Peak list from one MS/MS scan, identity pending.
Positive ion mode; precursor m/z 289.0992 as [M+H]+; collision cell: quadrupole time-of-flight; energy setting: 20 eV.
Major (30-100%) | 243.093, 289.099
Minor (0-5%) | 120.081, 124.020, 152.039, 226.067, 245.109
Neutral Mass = 288.0910
Formula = C15H13FN2O3
Rdbe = 10
Smiles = c1cccc(CC(NC(=O)c2cncc(F)c2)C(=O)O)c1
Name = (2S)-2-[(5-fluoropyridin-3-yl)formamido]-3-phenylpropanoic acid
